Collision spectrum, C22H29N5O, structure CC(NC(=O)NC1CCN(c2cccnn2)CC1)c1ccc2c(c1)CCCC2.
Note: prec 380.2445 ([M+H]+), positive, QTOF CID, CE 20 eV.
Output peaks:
| m/z | rel. int. | ion |
|---|---|---|
| 159.1172 | 54 | C12H15+ |
| 179.1296 | 10 | C9H15N4+ |
| 205.1087 | 87 | C10H13N4O+ |
| 222.1354 | 100 | C10H16N5O+ |
| 380.2450 | 35 | C22H30N5O+ |
